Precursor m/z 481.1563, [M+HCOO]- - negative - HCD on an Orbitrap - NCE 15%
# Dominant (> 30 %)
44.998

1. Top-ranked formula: C20H25FN4O4S
2. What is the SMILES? Cn1cc(S(=O)(=O)N2CCOCC2)cc1C(=O)N1CCN(c2ccc(F)cc2)CC1
3. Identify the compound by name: 4-({5-[4-(4-FLUOROPHENYL)PIPERAZINE-1-CARBONYL]-1-METHYL-1H-PYRROL-3-YL}SULFONYL)MORPHOLINE
